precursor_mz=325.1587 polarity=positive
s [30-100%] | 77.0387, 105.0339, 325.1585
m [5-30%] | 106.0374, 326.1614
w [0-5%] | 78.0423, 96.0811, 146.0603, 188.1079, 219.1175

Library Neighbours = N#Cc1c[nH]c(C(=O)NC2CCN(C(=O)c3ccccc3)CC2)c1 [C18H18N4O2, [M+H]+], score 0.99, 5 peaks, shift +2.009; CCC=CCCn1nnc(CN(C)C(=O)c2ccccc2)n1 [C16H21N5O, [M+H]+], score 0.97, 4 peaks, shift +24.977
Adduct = [M+H]+
Formula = C16H24N2O3S
Fragments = 105.0339 C7H5O+; 77.0387 C6H5+
Diagnostic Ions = 105.0339 = benzoyl; 77.0387 = phenyl
Smiles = CCCS(=O)(=O)NCC1CCN(C(=O)c2ccccc2)CC1
Instrument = Bruker timsTOF Pro 2
Collision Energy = 20/40/60 eV combined
Ccs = 177.9
